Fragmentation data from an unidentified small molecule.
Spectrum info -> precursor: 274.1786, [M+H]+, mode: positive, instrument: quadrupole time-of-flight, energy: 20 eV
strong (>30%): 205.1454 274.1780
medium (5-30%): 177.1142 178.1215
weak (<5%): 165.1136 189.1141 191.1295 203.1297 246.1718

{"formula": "C13H19N7", "smiles": "c1cn(CCCNc2cc(N3CCCC3)ncn2)nn1"}
